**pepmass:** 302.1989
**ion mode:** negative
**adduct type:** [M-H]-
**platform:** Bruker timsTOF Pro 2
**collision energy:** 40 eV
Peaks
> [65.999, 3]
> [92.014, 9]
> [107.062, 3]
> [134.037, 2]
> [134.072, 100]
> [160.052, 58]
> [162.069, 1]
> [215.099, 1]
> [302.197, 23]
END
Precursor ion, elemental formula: C16H24N5O-
Note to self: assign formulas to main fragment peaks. 160.052 C8H6N3O-; 134.072 C7H8N3-; 107.062 C6H7N2-
Which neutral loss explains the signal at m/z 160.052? C8H18N2
Q: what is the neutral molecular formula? C16H25N5O
Notes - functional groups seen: tertiary amine; urea; piperazine; pyrimidine
SMILES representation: CC(C)C1CN(C)CCN1C(=O)Nc1cnc(C2CC2)nc1
